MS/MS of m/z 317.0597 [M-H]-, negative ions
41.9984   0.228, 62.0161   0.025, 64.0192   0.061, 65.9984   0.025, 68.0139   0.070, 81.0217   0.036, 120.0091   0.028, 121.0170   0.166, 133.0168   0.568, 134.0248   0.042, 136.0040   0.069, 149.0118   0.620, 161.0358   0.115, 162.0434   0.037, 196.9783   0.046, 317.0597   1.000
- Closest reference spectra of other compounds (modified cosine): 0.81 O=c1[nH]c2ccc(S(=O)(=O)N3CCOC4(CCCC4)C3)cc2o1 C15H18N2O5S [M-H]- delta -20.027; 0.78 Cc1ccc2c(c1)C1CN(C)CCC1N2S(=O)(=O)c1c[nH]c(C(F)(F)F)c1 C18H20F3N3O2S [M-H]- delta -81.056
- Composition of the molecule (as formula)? C15H14N2O4S
- Top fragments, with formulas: 196.9783 C7H3NO4S-; 133.0168 C7H3NO2-; 41.9984 CNO-
- Annotated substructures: sulfonamide, benzene ring
- Which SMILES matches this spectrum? c1(=O)[nH]c2ccc(S(=O)(=O)N(C)Cc3ccccc3)cc2o1
- MS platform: Orbitrap ID-X, MSn scans merged into one pseudo-MS2
- CE: stepped or merged NCE 20/40/45/60
